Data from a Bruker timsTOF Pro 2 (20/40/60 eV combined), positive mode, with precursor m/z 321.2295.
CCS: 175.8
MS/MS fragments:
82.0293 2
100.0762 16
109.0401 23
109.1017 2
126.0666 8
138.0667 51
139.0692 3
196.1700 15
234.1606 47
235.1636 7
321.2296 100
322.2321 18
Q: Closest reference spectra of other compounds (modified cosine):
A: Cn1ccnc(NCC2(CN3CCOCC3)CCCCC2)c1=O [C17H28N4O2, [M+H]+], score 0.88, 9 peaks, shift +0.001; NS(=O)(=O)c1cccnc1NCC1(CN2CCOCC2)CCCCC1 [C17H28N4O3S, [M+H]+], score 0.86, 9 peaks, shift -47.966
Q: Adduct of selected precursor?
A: [M+H]+
Q: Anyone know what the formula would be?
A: C17H28N4O2
Q: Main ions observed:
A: 234.1606 C13H20N3O+; 138.0667 C6H8N3O+; 109.0401 C5H5N2O+
Q: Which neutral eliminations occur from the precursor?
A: C4H9NO (morpholine) to 234.1606
Q: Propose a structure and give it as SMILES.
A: COc1ccnc(NCC2(CN3CCOCC3)CCCCC2)n1
Q: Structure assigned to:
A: 4-methoxy-N-({1-[(morpholin-4-yl)methyl]cyclohexyl}methyl)pyrimidin-2-amine
